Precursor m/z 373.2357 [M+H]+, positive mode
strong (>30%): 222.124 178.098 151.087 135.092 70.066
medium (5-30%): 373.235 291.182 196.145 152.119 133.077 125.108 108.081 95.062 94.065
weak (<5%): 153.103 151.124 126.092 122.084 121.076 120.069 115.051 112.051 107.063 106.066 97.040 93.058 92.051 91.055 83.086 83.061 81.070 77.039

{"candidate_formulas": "C10H30FN10O2P (+2.5 ppm), C19H28N6O2 (+2.8 ppm), C20H37O2PS (+8.7 ppm); 43 CHNOPSFCl formulas within 10 ppm", "formula": "C19H28N6O2", "name": "N-[1-(3-cyclohexyl-1,2,4-oxadiazol-5-yl)ethyl]-2-(1-methyl-1H-pyrazol-4-yl)pyrrolidine-1-carboxamide", "smiles": "n1cc(C2CCCN2C(=O)NC(C)c2nc(C3CCCCC3)no2)cn1C", "instrument": "Bruker timsTOF Pro 2", "collision_energy": "stepped 20/40/60 eV", "ccs": "195.6"}
